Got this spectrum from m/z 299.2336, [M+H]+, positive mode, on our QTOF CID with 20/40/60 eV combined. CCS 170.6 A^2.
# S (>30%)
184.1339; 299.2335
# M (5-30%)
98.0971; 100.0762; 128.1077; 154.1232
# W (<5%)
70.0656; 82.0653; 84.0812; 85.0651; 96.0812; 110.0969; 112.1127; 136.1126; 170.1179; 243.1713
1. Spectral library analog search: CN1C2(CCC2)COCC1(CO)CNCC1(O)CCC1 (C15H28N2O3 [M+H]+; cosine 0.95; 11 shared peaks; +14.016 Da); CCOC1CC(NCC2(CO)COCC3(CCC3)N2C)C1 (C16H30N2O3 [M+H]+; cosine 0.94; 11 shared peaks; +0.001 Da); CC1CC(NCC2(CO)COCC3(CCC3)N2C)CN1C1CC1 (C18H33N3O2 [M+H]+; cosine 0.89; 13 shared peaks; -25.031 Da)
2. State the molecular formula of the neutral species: C16H30N2O3
3. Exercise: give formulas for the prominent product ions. 184.1339 C10H18NO2+, 154.1232 C9H16NO+, 128.1077 C7H14NO+, 112.1127 C7H14N+, 110.0969 C7H12N+, 100.0762 C5H10NO+, 98.0971 C6H12N+
4. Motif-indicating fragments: 100.0762 = methylene-morpholinium
5. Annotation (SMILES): CN1C2(CCC2)COCC1(CO)CNC1COC(C)(C)C1
